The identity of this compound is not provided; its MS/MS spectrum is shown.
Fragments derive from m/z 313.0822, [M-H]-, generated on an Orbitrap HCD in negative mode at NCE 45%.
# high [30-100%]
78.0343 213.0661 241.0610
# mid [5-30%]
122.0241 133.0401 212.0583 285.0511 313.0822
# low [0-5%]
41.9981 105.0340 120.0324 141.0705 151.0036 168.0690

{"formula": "C16H14N2O5", "smiles": "O=c1oc2c(c(C(=O)OCC)c1C)c(=O)[nH]n2-c1ccccc1"}
